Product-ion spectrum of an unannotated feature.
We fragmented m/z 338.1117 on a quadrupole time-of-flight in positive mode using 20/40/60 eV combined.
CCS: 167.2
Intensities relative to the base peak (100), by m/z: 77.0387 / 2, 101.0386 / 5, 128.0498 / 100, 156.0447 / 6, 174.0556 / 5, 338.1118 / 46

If [M+H]+ is correct, the neutral compound is 338.1117 - 1.0073 = 337.1044 Da.
10 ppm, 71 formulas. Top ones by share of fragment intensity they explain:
C9H14F3N9S -0.2 ppm, 100%
C11H12FN9O3 -0.9 ppm, 100%
C16H14F3N3O2 +1.8 ppm, 100%
C14H11N9O2 +2.5 ppm, 100%
C18H15N3O4 -5.4 ppm, 100%
On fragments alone C16H14F3N3O2 and C14H11N9O2 are a draw. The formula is C16H14F3N3O2 (+1.8 ppm, RDBE 10).
Working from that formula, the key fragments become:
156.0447 C10H6NO+, loss of C6H9F3N2O
128.0498 C9H6N+, loss of C7H9F3N2O2
Matched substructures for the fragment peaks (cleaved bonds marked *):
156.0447 *C(=O)c1ccc2ccccc2n1
128.0498 *c1ccc2ccccc2n1
Candidate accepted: NC(=O)C1CN(C(=O)c2ccc3ccccc3n2)CC1C(F)(F)F, C16H14F3N3O2.
